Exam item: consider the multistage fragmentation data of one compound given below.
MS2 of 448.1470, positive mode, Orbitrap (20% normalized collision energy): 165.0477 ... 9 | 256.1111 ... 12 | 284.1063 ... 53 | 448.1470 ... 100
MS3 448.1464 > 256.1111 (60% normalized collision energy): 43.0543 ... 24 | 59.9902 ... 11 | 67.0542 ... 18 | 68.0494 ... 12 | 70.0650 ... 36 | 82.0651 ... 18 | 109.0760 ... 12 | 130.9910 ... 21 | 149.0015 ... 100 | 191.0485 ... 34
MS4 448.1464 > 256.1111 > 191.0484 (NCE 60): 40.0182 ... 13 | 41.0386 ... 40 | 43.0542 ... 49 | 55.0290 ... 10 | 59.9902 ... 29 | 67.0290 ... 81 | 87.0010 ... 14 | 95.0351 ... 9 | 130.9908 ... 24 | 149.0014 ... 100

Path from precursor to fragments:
C20H26N5O3S2+ -(C9H8N2OS)-> C11H18N3O2S+
ADDUCT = [M+H]+
FORMULA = C20H25N5O3S2
SMILES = c1cc2nc(NC(=O)C3CCN(S(=O)(=O)c4cn(C(C)C)cn4)CC3)sc2cc1C
NAME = N-(6-METHYL-1,3-BENZOTHIAZOL-2-YL)-1-{[1-(PROPAN-2-YL)-1H-IMIDAZOL-4-YL]SULFONYL}PIPERIDINE-4-CARBOXAMIDE
